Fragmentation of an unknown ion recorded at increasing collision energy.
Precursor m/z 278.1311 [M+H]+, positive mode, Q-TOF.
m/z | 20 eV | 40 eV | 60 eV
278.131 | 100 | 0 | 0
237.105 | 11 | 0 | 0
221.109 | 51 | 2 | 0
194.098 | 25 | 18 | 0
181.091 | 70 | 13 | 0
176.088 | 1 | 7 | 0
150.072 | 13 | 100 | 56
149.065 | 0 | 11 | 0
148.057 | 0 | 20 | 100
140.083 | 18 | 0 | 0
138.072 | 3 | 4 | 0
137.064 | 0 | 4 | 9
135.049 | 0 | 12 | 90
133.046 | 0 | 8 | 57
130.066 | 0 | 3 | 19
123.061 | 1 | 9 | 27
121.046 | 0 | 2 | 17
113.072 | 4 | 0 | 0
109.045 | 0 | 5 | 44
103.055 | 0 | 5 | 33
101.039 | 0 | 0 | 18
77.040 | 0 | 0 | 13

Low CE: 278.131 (C14H17FN3O2+) most intense. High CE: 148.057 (C9H7FN+) most intense.
Fragments	194.098 C11H13FNO+; 181.091 C10H12FNO+; 150.072 C9H9FN+; 149.065 C9H8FN+; 148.057 C9H7FN+; 135.049 C8H6FN+; 133.046 C9H6F+; 123.061 C8H8F+
Formula	C14H16FN3O2
Smiles	C1(c2cccc(F)c2)CN(Cc2nonc2C)CCO1
